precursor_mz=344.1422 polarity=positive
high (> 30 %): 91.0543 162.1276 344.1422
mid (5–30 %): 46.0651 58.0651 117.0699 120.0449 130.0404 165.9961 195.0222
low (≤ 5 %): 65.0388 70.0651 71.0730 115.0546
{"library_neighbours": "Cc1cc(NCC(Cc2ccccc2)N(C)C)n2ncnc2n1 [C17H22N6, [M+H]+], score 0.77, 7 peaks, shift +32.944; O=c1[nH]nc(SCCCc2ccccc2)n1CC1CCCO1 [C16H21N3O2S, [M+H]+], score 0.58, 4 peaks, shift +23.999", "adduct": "[M+H]+", "candidate_formulas": "C18H21N3O2S (-1.5 ppm), C12H24Cl2FN5O (+2.1 ppm), C19H22NO3P (+3.5 ppm), C12H27Cl2N5S (-4.4 ppm); 30 CHNOPSFCl formulas within 5 ppm", "formula": "C18H21N3O2S", "diagnostic_ions": "91.0543 = benzyl/tropylium, 58.0651 = dimethyliminium", "groups": "tertiary amine; nitrile; sulfonamide; benzene ring", "smiles": "S(=O)(=O)(NC(Cc1ccccc1)CN(C)C)c1ccc(C#N)cc1", "instrument": "Orbitrap ID-X", "collision_energy": "NCE 20/30/60 merged"}
